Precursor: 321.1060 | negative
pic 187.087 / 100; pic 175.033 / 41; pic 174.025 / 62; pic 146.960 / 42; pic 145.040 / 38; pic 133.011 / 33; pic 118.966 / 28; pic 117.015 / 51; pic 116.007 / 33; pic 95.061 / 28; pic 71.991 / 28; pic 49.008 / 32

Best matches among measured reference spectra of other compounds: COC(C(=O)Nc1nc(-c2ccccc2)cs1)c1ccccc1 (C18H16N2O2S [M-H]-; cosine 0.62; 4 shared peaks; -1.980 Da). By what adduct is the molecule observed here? [M-H]-. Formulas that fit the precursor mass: C18H20ClFO2 (-1.0 ppm), C19H18N2OS (-2.2 ppm), C19H15FN2O2 (+4.7 ppm); 30 CHNOPSFCl formulas within 5 ppm. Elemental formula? C19H18N2OS. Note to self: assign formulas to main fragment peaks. 175.033 C9H7N2S-, 174.025 C9H6N2S-, 49.008 C4H-. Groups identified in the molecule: amide, benzene ring, thiazole. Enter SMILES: CCC(C(=O)Nc1nc(-c2ccccc2)cs1)c1ccccc1. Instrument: Orbitrap ID-X. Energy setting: NCE 60.
